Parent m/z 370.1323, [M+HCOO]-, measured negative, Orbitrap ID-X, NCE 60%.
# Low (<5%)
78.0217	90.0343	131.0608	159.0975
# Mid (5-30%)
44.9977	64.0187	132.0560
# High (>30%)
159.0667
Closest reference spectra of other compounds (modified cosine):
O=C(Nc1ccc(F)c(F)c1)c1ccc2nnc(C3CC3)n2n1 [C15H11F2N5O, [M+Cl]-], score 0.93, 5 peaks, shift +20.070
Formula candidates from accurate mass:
C9H18ClF2N9 (-0.2 ppm), C17H16FN5O (+0.6 ppm), C11H21ClF5N3 (-1.0 ppm), C9H20FN7O3S (+2.6 ppm), C16H21ClFN3O (-5.0 ppm); 19 CHNOPSFCl formulas within 5 ppm
Chemical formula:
C17H16FN5O
What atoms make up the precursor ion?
C18H17FN5O3-
Total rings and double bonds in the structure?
12
Which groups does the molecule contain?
amide, benzene ring, aryl fluoride
Elucidated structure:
O=C(NCCc1ccc(F)cc1)c1ccc2nnc(C3CC3)n2n1
Name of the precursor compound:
3-cyclopropyl-N-[2-(4-fluorophenyl)ethyl]-[1,2,4]triazolo[4,3-b]pyridazine-6-carboxamide
